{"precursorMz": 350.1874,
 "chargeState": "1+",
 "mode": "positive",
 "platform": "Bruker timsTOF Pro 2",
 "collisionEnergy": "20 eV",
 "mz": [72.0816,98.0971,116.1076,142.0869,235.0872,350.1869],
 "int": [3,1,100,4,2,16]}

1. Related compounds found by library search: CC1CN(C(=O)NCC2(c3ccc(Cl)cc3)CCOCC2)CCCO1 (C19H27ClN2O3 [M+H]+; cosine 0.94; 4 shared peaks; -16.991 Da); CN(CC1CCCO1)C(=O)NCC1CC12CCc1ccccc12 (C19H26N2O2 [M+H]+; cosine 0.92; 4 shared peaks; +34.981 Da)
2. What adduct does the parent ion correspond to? [M+H]+
3. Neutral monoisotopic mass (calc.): 349.1790
4. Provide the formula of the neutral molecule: C21H23N3O2
5. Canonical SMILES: CC1CN(C(=O)Nc2c(-c3ccccc3)[nH]c3ccccc23)CCCO1
